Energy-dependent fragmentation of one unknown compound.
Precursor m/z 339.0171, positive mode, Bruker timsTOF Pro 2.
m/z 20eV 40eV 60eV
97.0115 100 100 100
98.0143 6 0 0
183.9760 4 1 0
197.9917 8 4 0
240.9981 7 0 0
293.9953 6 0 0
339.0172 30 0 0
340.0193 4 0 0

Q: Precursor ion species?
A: [M+H]+
Q: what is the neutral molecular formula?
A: C14H15BrN2OS
Q: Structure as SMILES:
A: CN(Cc1ccsc1)C(C(N)=O)c1cccc(Br)c1
